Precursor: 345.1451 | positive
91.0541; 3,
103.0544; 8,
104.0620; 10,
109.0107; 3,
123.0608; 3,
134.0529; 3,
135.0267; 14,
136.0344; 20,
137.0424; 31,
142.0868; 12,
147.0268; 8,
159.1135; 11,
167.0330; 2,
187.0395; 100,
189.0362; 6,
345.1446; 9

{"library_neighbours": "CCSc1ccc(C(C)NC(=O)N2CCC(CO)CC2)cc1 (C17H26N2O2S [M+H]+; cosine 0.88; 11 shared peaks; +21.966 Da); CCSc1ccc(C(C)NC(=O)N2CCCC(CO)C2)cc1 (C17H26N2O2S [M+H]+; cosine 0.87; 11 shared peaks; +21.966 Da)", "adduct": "[M+H]+", "formula": "C16H22F2N2O2S", "fragments": "187.0395 C9H9F2S+, 137.0424 C8H9S+, 136.0344 C8H8S+", "smiles": "CC(NCC1(C(N)=O)CCOCC1)c1ccc(SC(F)F)cc1", "instrument": "Bruker timsTOF Pro 2", "collision_energy": "20/40/60 eV combined", "ccs": "180.1"}
